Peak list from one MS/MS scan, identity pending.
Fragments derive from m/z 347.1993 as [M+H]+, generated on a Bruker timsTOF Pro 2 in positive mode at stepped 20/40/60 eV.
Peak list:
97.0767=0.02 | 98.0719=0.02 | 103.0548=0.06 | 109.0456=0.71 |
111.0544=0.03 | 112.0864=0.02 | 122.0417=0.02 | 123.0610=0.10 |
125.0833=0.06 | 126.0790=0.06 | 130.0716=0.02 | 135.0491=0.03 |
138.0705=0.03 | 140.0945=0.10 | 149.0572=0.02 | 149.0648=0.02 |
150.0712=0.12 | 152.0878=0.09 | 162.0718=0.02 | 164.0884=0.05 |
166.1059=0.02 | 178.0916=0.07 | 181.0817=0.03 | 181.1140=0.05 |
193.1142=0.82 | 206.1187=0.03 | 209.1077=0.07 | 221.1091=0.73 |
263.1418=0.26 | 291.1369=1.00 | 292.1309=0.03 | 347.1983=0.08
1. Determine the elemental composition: C17H23FN6O
2. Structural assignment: CC(C)(C)n1nnnc1CN1CCN(Cc2cccc(F)c2)C(=O)C1
